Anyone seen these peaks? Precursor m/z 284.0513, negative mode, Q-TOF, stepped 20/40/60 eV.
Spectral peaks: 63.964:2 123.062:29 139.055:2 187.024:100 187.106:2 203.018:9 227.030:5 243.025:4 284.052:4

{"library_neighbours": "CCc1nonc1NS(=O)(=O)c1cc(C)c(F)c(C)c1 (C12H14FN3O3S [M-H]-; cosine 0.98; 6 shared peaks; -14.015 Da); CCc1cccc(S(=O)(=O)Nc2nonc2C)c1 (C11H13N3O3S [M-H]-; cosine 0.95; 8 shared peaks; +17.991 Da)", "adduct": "[M-H]-", "formula": "C11H12FN3O3S", "fragments": "187.024 C8H8FO2S-, 123.062 C8H8F-", "smiles": "Cc1cc(S(=O)(=O)Nc2nonc2C)cc(C)c1F"}
